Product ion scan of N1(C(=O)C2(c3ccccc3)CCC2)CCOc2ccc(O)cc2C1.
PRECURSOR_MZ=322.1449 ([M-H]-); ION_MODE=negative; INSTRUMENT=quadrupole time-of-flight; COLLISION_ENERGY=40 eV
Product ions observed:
- tall, 30-100%: 135.045 [C8H7O2-]
- medium, 5-30%: 107.050 [C7H7O-]; 121.029 [C7H5O2-]; 134.036 [C8H6O2-]; 147.046 [C9H7O2-]; 160.077 [C10H10NO-]; 188.108 [C12H14NO-]
- short, 0-5%: 93.035 [C6H5O-]; 134.024 [C7H4NO2-]; 148.041 [C8H6NO2-]; 163.063 [C9H9NO2-]; 176.036 [C9H6NO3-]
CCS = 182.2
